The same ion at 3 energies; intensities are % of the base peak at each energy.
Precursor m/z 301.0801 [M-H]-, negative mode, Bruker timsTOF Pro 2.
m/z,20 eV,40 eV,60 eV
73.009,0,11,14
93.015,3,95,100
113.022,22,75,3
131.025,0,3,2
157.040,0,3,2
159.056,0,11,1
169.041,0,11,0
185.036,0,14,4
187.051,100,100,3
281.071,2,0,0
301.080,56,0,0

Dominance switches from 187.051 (C10H7N2O2-) to 93.015 (C6H2F-) across the collision energy range.
Fragments	187.051 C10H7N2O2-, 169.041 C10H5N2O-, 159.056 C9H7N2O-, 113.022 C6H3F2-, 93.015 C6H2F-, 73.009 C6H-
Formula	C16H12F2N2O2
Smiles	O=C1CCc2cc(NC(=O)c3ccc(F)cc3F)ccc2N1
